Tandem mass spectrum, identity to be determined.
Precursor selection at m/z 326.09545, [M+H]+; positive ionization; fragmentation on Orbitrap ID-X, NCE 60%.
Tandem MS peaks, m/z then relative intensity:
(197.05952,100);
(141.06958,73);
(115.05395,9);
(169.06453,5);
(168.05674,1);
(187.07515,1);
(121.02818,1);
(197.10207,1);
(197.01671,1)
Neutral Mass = 325.0885
Precursor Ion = C17H16N3O2S+
Fragments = 197.05952 C13H9O2+, 169.06453 C12H9O+, 141.06958 C11H9+
Formula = C17H15N3O2S
Rdbe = 12
Groups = amide; benzene ring
Smiles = c1ccc(Oc2ccc(C(=O)Nc3nnc(CC)s3)cc2)cc1
